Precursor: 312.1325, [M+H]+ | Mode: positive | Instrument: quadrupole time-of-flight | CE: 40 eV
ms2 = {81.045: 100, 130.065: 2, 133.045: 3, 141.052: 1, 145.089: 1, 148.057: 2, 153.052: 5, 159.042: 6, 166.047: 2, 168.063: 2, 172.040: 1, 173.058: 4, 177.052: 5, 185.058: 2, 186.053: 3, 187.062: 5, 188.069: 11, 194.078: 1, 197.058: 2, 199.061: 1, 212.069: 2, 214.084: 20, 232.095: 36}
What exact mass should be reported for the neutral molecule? 311.1245
What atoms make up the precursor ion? C15H17F3N3O+
Main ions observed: 232.095 C11H13F3NO+; 214.084 C11H11F3N+; 188.069 C9H9F3N+; 187.062 C9H8F3N+; 159.042 C8H6F3+
Composition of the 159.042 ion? C8H6F3+
Which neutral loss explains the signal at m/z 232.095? C4H4N2
State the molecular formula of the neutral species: C15H16F3N3O
What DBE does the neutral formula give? 8
Functional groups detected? tertiary amine, benzene ring, morpholine, imidazole, trifluoromethyl
Report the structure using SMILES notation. FC(F)(F)c1ccc(C2CN(Cc3c[nH]cn3)CCO2)cc1
Can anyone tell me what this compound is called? 4-[(1H-imidazol-4-yl)methyl]-2-[4-(trifluoromethyl)phenyl]morpholine
